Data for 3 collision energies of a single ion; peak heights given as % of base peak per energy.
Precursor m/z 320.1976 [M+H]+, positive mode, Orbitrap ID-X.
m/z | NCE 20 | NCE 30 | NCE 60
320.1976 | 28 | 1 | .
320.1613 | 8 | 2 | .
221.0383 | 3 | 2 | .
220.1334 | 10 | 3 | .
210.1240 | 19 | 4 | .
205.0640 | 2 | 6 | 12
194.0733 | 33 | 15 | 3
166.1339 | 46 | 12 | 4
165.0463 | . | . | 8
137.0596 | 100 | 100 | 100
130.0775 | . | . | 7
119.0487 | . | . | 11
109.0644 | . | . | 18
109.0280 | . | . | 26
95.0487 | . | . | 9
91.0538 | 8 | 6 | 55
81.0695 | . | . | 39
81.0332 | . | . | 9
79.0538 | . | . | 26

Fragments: 220.1334 C13H18NO2+, 210.1240 C10H16N3O2+, 166.1339 C9H16N3+, 137.0596 C8H9O2+, 119.0487 C8H7O+, 109.0644 C7H9O+, 109.0280 C6H5O2+, 91.0538 C7H7+
Formula: C17H25N3O3
Smiles: CCCc1occc1C(=O)N1CCC(N2CCCNC2=O)CC1
